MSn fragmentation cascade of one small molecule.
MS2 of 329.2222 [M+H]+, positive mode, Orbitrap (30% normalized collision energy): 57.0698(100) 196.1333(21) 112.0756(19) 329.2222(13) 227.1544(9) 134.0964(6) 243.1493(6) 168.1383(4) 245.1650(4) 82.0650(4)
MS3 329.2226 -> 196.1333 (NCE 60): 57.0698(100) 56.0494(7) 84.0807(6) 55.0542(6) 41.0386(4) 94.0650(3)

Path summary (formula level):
C20H29N2O2+ -(C9H11N)-> C11H18NO2+
FORMULA: C20H28N2O2
SMILES: CC1Cc2ccccc2N1C(=O)C1CCN(C(=O)C(C)(C)C)CC1
